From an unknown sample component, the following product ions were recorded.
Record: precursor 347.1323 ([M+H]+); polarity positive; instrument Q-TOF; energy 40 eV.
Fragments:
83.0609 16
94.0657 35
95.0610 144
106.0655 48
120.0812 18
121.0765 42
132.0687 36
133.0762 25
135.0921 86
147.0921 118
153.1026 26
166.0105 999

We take [M+H]+, so the intact neutral weighs 347.1323 - 1.0073 = 346.1250 Da.
Mass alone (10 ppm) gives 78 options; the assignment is C17H16F2N4O2, error +2.6 ppm, RDBE 11.
Which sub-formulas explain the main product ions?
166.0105 C8H2F2NO+, loss of C9H15N3O
147.0921 C9H11N2+, loss of C8H6F2N2O2
135.0921 C8H11N2+, loss of C9H6F2N2O2
121.0765 C7H9N2+, loss of C10H8F2N2O2
106.0655 C7H8N+, loss of C10H9F2N3O2
Taken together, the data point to Cn1cc(C2CN(C(=O)c3c(F)cc(C#N)cc3F)CC2CO)cn1 (C17H16F2N4O2).
